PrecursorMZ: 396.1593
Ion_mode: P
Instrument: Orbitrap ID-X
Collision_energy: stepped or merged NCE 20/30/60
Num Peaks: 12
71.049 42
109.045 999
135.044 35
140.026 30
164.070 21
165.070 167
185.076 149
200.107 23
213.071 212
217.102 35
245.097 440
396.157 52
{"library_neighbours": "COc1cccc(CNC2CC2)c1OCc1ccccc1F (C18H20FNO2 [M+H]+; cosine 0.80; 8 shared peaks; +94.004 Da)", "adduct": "[M+H]+", "candidate_formulas": "C10H27ClFN7O4S (+0.6 ppm), C9H25ClF2N9O2P (-1.3 ppm), C23H22FNO4 (-3.2 ppm), C14H29F3NO4PS (+3.3 ppm), C16H22FN7O2S (-4.9 ppm); 58 CHNOPSFCl formulas within 5 ppm", "formula": "C23H22FNO4", "diagnostic_ions": "109.045 = fluorobenzyl", "smiles": "COc1cccc(CNCc2ccc(C(=O)O)cc2)c1OCc1ccccc1F"}
